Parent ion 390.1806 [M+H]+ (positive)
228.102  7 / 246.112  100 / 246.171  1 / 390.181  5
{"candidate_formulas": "C15H27N5O5S (+0.1 ppm), C23H23N3O3 (-1.6 ppm), C17H34Cl2FNOS (+2.8 ppm), C17H28ClF4NO2 (-2.9 ppm), C14H32ClN3O5S (-4.6 ppm); 46 CHNOPSFCl formulas within 5 ppm", "formula": "C23H23N3O3", "precursor_ion": "C23H24N3O3+", "groups": "benzene ring, pyridine", "smiles": "CCCn1cc(-c2nc(-c3ccccc3OCC)no2)c(=O)c2cc(C)ccc21", "instrument": "Orbitrap ID-X", "collision_energy": "20% (normalized)"}
